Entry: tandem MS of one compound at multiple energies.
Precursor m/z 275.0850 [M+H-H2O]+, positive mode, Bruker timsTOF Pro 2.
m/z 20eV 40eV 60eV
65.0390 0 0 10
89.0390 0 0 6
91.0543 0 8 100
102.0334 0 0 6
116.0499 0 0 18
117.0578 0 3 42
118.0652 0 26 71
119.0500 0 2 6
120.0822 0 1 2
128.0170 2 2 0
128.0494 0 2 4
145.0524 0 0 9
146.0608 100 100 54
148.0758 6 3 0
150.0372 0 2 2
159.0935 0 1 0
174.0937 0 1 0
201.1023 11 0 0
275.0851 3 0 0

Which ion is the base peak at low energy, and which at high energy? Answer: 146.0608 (C9H8NO+) and 91.0543 (C7H7+), respectively.
- Fragment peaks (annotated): 146.0608 C9H8NO+, 118.0652 C8H8N+, 117.0578 C8H7N+, 116.0499 C8H6N+, 91.0543 C7H7+
- Give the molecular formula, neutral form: C14H16N2O3S
- Canonical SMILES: c1cc(NC(=O)CS(=O)Cc2cc(C)on2)ccc1C
